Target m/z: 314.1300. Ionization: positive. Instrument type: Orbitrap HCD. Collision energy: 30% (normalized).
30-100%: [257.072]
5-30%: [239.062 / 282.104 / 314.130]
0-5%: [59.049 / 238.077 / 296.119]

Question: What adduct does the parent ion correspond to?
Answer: [M+H]+
Question: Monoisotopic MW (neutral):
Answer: 313.1227
Question: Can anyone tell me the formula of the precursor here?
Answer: C17H17FN3O2+
Question: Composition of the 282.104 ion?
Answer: C16H13FN3O+
Question: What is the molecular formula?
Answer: C17H16FN3O2
Question: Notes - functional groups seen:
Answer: amide; methoxy; benzene ring; pyridine; imidazole; aryl fluoride
Question: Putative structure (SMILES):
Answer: O(C)CCNC(=O)c1nc2ccccn2c1-c1ccc(F)cc1
